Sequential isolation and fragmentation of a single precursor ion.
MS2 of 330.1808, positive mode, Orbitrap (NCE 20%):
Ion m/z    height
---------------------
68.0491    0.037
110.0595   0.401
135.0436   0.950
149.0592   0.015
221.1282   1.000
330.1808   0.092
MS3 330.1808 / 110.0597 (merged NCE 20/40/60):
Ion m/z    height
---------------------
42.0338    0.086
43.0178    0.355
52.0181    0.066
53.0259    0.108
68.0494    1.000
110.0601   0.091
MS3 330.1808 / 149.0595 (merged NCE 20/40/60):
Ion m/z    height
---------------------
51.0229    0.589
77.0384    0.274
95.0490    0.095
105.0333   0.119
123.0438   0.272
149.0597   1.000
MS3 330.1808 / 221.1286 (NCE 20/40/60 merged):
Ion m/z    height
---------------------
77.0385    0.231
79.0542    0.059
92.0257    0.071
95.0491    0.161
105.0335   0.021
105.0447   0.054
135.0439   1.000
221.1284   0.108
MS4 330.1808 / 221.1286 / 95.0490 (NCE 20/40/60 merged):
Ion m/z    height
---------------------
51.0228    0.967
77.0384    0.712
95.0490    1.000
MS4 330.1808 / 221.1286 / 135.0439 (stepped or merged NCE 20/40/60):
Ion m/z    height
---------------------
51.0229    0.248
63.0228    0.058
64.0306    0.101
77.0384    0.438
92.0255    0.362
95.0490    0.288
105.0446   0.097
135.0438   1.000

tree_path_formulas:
C18H24N3O3+, minus C12H16N2O2 gives C6H8NO+
C18H24N3O3+, minus C9H15N3O gives C9H9O2+
C18H24N3O3+, minus C6H7NO gives C12H17N2O2+, minus C6H10N2O gives C6H7O+
C18H24N3O3+, minus C6H7NO gives C12H17N2O2+, minus C4H10N2 gives C8H7O2+
In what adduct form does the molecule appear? [M+H]+
What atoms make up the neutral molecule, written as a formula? C18H23N3O3
Any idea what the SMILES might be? c1(CN2CCN(C(=O)c3ccccc3OC)CC2)c(C)noc1C
